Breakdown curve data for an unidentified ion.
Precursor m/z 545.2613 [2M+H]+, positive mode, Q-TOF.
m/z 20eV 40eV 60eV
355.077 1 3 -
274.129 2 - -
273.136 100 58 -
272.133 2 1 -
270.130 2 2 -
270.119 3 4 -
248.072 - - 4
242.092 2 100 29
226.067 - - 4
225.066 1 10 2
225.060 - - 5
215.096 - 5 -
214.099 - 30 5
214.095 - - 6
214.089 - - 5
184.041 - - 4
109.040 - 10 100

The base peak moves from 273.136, C14H17N4O2+, at the lowest energy to 109.040, C5H5N2O+, at the highest.
Fragments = 273.136 C14H17N4O2+, 242.092 C13H12N3O2+, 214.099 C12H12N3O+, 109.040 C5H5N2O+
Formula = C14H16N4O2
Name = 1-methyl-N-{4-[(methylcarbamoyl)methyl]phenyl}-1H-pyrazole-4-carboxamide
Smiles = Cn1cc(C(=O)Nc2ccc(CC(=O)NC)cc2)cn1
